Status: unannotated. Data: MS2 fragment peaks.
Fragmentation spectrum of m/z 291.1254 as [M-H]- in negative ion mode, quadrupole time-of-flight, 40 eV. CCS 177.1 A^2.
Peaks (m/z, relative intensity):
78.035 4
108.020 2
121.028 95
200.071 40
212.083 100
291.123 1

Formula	C17H16N4O
Smiles	O=C(Nc1cc(CCc2ccccc2)n[nH]1)c1cccnc1
